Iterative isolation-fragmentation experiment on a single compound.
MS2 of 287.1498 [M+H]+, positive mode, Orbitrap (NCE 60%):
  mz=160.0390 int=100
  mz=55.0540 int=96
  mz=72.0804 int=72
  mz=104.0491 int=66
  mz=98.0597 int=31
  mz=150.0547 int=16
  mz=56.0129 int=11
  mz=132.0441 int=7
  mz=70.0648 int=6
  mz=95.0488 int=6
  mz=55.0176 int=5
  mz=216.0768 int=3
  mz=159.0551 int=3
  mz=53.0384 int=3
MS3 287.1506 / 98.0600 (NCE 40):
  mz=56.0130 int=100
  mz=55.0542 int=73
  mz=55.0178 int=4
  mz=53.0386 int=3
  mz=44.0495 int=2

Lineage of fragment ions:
C15H19N4O2+, minus C10H11N3O gives C5H8NO+
{"formula": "C15H18N4O2", "smiles": "Cc1noc(-c2ccc(C)c(NC(=O)N3CCCC3)c2)n1"}
